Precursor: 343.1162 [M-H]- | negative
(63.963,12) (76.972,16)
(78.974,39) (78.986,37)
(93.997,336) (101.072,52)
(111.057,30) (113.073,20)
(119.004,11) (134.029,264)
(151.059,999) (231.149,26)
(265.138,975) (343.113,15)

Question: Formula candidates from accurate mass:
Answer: C15H24N2O3S2 (+1.9 ppm), C9H22Cl2N8O2 (-2.3 ppm), C23H17FO2 (+6.4 ppm), C20H24OS2 (-9.8 ppm); 78 CHNOPSFCl formulas within 10 ppm
Question: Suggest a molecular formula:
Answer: C15H24N2O3S2
Question: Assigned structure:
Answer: CC(C)(NS(C)(=O)=O)C(=O)NCc1cc2c(s1)CCCCC2
Question: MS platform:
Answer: Bruker timsTOF Pro 2
Question: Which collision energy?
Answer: 40 eV
Question: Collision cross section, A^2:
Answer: 188.3
